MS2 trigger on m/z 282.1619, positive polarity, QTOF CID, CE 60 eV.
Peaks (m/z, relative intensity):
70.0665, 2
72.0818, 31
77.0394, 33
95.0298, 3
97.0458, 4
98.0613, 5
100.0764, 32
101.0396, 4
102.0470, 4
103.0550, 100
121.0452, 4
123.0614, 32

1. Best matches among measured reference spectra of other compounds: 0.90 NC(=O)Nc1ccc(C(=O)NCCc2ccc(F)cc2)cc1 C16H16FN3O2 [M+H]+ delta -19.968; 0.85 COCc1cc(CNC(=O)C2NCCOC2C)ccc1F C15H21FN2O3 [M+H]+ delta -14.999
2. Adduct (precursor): [M+H]+
3. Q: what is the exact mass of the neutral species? 281.1540
4. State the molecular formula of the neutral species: C14H20FN3O2
5. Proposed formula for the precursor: C14H21FN3O2+
6. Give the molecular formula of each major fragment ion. 123.0614 C8H8F+, 121.0452 C8H6F+, 100.0764 C5H10NO+, 98.0613 C5H8NO+, 97.0458 C6H6F+, 72.0818 C4H10N+
7. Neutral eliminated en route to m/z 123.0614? C6H13N3O2
8. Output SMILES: CC(C)(CNC(=O)NCCc1ccc(F)cc1)C(N)=O
